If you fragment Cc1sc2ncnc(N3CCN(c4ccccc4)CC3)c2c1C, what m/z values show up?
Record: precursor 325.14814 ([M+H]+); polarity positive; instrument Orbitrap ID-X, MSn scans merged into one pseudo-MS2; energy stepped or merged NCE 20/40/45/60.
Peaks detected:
44.04951|0.10 120.08069|0.05 163.03239|0.23 165.04807|0.11 179.06378|0.05 206.07465|1.00 232.09042|0.07 325.14809|0.41
